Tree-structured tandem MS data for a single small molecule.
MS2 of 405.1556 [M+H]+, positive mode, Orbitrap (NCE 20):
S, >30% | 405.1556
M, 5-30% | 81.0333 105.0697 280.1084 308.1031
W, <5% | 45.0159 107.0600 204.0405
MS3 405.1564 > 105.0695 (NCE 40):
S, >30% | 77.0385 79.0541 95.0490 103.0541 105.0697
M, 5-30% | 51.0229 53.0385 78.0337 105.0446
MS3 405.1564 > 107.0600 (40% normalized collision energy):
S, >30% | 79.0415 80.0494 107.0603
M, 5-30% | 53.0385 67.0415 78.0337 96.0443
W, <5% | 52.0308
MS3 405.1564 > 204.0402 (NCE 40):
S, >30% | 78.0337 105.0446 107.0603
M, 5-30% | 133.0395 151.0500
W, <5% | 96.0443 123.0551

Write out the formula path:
C22H21N4O4+ -(C14H12N4O4)-> C8H9+
C22H21N4O4+ -(C13H15NO)-> C9H6N3O3+
Q: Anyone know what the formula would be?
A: C22H20N4O4
Q: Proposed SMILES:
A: O=C(Cn1c(=O)n(CCc2ccccc2)c(=O)c2ncccc21)NCc1ccco1
